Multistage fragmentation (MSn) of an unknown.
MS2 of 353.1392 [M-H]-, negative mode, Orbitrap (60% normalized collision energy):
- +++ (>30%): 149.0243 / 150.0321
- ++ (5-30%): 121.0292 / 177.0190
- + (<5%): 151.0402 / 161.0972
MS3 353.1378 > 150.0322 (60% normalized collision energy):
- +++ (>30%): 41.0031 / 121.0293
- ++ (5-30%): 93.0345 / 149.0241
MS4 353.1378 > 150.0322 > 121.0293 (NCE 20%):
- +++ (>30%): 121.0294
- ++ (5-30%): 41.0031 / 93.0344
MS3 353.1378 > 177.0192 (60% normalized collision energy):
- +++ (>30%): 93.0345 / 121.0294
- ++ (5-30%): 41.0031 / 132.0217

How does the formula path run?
C21H21O5- -(C13H15O2)-> C8H6O3- -(CHO)-> C7H5O2-
C21H21O5- -(C12H16O)-> C9H5O4-
Formula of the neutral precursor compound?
C21H22O5
Natural-product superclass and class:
Shikimates and Phenylpropanoids; Flavonoids; Chalcones
Any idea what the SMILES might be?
COc1c(C=CC(=O)c2ccc(O)c(CC=C(C)C)c2)ccc(O)c1O
Can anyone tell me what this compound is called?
Licochalcone D
Taxonomic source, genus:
Glycyrrhiza
